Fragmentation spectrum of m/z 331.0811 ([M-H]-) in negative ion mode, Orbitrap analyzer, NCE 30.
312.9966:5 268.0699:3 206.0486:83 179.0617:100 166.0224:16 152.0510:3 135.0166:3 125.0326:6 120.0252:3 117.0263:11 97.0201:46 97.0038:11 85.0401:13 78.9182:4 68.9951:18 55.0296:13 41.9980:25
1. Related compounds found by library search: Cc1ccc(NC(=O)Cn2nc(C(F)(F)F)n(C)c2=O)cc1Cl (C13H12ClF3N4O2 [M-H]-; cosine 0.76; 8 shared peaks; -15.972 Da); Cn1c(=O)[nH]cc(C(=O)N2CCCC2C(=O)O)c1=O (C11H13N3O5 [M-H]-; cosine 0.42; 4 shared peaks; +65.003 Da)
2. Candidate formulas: C13H24Cl2FO2P (+2.6 ppm), C15H18F2O4S (-3.0 ppm), C10H21O10P (+3.4 ppm), C13H12F4N4O2 (-3.8 ppm), C9H18ClFN4O6 (-4.6 ppm); 44 CHNOPSFCl formulas within 5 ppm
3. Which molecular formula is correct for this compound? C13H12F4N4O2
4. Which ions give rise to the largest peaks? 68.9951 CF3-, 41.9980 CNO-
5. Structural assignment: Cn1c(C(F)(F)F)nn(CC(=O)NCc2ccc(F)cc2)c1=O
